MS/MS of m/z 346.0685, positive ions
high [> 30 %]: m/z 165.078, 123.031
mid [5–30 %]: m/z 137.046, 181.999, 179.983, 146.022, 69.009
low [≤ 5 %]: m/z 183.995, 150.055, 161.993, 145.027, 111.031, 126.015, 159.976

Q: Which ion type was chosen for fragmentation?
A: [M+H]+
Q: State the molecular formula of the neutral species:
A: C13H11ClF3N5O
Q: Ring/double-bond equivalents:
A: 9
Q: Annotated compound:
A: 3-chloro-N-{5H,6H,7H,8H-[1,2,4]triazolo[4,3-a]pyridin-3-yl}-5-(trifluoromethyl)pyridine-2-carboxamide
Q: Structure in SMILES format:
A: O=C(Nc1nnc2n1CCCC2)c1ncc(C(F)(F)F)cc1Cl
Q: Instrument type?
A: Bruker timsTOF Pro 2
Q: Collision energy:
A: 60 eV
Q: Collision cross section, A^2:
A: 173.7
